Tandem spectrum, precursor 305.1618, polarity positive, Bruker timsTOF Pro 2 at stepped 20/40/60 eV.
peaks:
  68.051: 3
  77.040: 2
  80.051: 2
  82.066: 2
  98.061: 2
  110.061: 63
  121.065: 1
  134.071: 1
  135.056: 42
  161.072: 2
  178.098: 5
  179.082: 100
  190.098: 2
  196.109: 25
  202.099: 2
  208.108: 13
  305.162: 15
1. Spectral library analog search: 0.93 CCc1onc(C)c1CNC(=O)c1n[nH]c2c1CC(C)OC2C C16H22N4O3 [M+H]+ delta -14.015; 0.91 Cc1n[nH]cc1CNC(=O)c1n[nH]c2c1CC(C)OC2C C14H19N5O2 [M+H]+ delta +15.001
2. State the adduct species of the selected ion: [M+H]+
3. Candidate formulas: C13H25N2O4P (-2.2 ppm), C15H20N4O3 (+3.2 ppm), C13H22F2N4S (+3.9 ppm), C11H24F3N2O2P (+5.8 ppm), C12H24N4O3S (-7.9 ppm); 22 CHNOPSFCl formulas within 10 ppm
4. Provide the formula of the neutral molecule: C15H20N4O3
5. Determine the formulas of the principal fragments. 208.108 C10H14N3O2+, 196.109 C9H14N3O2+, 179.082 C9H11N2O2+, 178.098 C9H12N3O+, 135.056 C7H7N2O+, 110.061 C6H8NO+, 68.051 C4H6N+
6. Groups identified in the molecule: amide, pyrazole
7. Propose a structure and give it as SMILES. Cc1noc(C)c1CNC(=O)c1n[nH]c2c1CC(C)OC2C
